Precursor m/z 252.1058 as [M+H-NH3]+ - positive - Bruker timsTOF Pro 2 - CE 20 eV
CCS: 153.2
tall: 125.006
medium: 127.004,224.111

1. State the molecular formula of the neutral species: C13H20N2O2S
2. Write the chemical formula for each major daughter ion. 224.111 C12H18NOS+, 125.006 C6H5OS+
3. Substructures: amide; thiophene
4. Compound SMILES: CCC(NC(=O)c1cscc1C)(C(N)=O)C(C)C
5. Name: 2-ethyl-3-methyl-2-[(4-methylthiophen-3-yl)formamido]butanamide
